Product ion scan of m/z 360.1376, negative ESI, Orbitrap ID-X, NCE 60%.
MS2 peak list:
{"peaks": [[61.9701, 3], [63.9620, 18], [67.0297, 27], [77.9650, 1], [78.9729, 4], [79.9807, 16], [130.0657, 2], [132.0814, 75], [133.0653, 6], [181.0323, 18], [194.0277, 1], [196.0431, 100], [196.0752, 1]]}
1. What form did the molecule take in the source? [M-H]-
2. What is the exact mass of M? 361.1460
3. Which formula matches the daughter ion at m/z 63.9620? O2S-
4. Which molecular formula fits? C18H23N3O3S
5. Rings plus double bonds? 9
6. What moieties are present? alcohol; sulfonamide; benzene ring; pyrazole
7. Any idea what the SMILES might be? C(C1CC(O)C(NS(=O)(=O)c2cccc(C3CC3)c2)C1)n1cccn1
